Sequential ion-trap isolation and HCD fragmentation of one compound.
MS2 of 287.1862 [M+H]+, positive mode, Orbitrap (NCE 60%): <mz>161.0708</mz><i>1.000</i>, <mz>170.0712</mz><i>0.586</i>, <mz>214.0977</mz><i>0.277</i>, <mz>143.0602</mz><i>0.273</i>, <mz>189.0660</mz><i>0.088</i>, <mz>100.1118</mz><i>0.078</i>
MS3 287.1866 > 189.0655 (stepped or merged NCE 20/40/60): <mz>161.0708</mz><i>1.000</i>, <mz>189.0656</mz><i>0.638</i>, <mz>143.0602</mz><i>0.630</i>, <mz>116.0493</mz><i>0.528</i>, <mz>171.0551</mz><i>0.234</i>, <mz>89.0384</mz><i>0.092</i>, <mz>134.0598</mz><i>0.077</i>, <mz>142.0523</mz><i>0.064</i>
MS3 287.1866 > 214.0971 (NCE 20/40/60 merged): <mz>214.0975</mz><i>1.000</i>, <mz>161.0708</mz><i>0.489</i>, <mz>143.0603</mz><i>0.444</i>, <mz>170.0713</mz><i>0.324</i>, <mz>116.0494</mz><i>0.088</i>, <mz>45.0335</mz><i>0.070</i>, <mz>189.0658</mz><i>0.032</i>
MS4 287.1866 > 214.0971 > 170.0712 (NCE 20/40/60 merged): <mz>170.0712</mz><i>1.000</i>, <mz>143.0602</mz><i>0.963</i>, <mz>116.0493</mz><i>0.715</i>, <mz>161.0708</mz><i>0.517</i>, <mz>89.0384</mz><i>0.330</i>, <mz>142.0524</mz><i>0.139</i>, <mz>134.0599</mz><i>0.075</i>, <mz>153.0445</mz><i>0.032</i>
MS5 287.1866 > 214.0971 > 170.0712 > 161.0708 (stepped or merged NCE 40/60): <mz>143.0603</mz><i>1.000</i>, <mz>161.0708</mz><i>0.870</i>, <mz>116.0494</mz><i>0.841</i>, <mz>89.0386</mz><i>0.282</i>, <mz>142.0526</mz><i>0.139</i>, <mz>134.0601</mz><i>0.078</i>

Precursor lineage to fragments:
C16H23N4O+ -(C4H11N)-> C12H12N3O+ -(C2H4O)-> C10H8N3+
Top-ranked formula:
C16H22N4O
Tentative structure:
CCN(CC)CCNC(=O)c1ccc2cc(N)ccc2n1
